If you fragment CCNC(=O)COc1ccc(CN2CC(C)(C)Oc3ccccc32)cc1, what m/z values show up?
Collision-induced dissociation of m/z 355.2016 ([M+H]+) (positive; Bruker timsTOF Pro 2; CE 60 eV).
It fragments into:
86.060 | 100 C4H8NO+; 91.055 | 11 C7H7+; 107.049 | 49 C7H7O+; 115.054 | 9 C9H7+; 122.062 | 8 C7H8NO+
134.061 | 18 C8H8NO+; 141.069 | 9 C11H9+; 148.075 | 9 C9H10NO+; 163.100 | 18 C10H13NO+; 169.065 | 12
176.108 | 19 C11H14NO+; 186.090 | 8 C12H12NO+; 209.085 | 17 C14H11NO+; 212.069 | 12; 226.087 | 64 C14H12NO2+
238.087 | 20 C15H12NO2+
